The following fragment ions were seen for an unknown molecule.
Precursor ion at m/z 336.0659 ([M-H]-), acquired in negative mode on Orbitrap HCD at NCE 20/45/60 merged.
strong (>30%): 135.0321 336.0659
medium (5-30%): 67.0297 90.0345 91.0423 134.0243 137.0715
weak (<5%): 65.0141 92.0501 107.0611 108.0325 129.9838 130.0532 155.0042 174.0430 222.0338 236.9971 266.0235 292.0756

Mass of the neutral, [M-H]- basis: 336.0659 + 1.0073 = 337.0732 Da
47 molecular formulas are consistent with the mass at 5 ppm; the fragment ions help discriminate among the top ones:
C14H15N3O5S -0.2 ppm, 100%
C12H17F2N3O2S2 +0.4 ppm, 99%
C12H9F2N7O3 -0.9 ppm, 96%
C13H13FN5O3P -2.5 ppm, 98%
C11H16FN3O6S -3.6 ppm, 97%
best_formula=C14H15N3O5S ppm_error=-0.2 rdbe=9
What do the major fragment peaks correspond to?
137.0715 C7H9N2O-, loss of C7H5NO4S
135.0321 C7H5NO2-, loss of C7H9N2O3S
134.0243 C7H4NO2-, loss of C7H10N2O3S
91.0423 C6H5N-, loss of C8H9N2O5S
67.0297 C3H3N2-, loss of C11H11NO5S
Fragment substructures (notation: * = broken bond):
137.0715 *c1cnn(C2CCOC2)c1
135.0321 *Nc1ccc(C(=O)O)cc1
134.0243 *Nc1ccc(C(=O)O)cc1
91.0423 *Nc1ccc(*)cc1
In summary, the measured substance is O=C(O)c1ccc(NS(=O)(=O)c2cnn(C3CCOC3)c2)cc1, of composition C14H15N3O5S.
